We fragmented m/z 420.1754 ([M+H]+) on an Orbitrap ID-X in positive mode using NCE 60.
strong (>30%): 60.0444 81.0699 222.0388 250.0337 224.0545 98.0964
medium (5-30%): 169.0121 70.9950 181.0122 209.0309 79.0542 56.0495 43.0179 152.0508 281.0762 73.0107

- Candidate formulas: C19H20F3N7O (0.0 ppm), C21H26FN3O3S (+0.6 ppm), C11H24F3N9O3S (+1.5 ppm); 70 CHNOPSFCl formulas within 5 ppm
- Empirical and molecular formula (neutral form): C21H26FN3O3S
- Canonical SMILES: COc1ccc(-c2nc(C)c(C(=O)N(C)C3CCC(NC(C)=O)CC3)s2)c(F)c1
